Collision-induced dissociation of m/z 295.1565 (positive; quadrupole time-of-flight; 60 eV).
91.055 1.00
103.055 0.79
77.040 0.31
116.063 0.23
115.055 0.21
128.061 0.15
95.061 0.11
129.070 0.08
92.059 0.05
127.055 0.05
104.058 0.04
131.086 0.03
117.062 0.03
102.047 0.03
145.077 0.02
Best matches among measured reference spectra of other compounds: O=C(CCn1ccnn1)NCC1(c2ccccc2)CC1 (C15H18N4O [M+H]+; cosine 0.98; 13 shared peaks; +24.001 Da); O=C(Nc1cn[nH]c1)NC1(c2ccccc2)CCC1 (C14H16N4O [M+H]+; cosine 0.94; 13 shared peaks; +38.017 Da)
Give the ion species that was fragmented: [M+H]+
Determine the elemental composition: C17H18N4O
Annotate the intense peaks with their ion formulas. 131.086 C10H11+; 129.070 C10H9+; 116.063 C9H8+; 115.055 C9H7+; 103.055 C8H7+; 95.061 C5H7N2+; 91.055 C7H7+; 77.040 C6H5+
Resolved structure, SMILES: c1ccccc1C1(c2noc(Cn3ccc(C)n3)n2)CCC1
Name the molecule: 5-[(3-methyl-1H-pyrazol-1-yl)methyl]-3-(1-phenylcyclobutyl)-1,2,4-oxadiazole
